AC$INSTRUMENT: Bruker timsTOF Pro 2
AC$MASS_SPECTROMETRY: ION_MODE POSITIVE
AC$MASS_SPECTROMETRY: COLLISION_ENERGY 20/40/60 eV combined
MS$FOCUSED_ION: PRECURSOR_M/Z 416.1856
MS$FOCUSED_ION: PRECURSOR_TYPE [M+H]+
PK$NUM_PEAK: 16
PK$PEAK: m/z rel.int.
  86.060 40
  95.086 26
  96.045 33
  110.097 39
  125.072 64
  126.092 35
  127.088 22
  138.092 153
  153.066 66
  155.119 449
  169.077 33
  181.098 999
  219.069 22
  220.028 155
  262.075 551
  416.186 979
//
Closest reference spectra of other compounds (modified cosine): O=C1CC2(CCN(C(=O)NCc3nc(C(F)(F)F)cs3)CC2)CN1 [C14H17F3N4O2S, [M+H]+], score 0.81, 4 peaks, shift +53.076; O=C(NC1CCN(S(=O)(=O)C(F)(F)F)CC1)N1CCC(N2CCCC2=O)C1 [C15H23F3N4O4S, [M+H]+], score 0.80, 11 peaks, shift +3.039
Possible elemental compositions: C21H26ClN5O2 (+2.0 ppm), C18H36Cl2NO3P (-6.4 ppm), C14H25N9O4S (+8.0 ppm); 108 CHNOPSFCl formulas within 10 ppm
What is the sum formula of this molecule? C21H26ClN5O2
Major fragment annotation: 262.075 C13H13ClN3O+, 220.028 C10H7ClN3O+, 155.119 C8H15N2O+, 153.066 C7H9N2O2+, 138.092 C8H12NO+
Connectivity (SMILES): CC(C)c1c(NC(=O)N2CCC(N3CCCC3=O)C2)cnn1-c1ccccc1Cl
